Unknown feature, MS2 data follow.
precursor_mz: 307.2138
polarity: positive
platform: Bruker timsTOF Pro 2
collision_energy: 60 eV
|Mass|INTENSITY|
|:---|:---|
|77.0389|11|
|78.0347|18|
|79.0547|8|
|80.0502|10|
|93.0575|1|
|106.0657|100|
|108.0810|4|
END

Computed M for [M+H]+: 307.2138 - 1.0073 = 306.2065
Mass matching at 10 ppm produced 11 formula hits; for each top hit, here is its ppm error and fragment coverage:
C13H27FN4O3 -0.6 ppm, 85%
C9H26N10S +0.9 ppm, 15%
C16H26N4O2 +3.1 ppm, 100%
C9H23FN10O +8.1 ppm, 93%
C11H24F2N8 -8.7 ppm, 15%
Scoring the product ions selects C16H26N4O2 (mass error +3.1 ppm, RDBE 6).
Explained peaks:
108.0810 C7H10N+, loss of C9H17N3O2
106.0657 C7H8N+, loss of C9H19N3O2
80.0502 C5H6N+, loss of C11H21N3O2
78.0347 C5H4N+, loss of C11H23N3O2
77.0389 C6H5+, loss of C10H22N4O2
Cleavage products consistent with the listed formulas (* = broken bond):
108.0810 *C(C)c1cccnc1
106.0657 *C(C)c1cccnc1
80.0502 *c1cccnc1
78.0347 *c1cccnc1
Our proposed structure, CC(C)NC(=O)CC(C)NC(=O)N(C)C(C)c1cccnc1, matches the formula C16H26N4O2.
No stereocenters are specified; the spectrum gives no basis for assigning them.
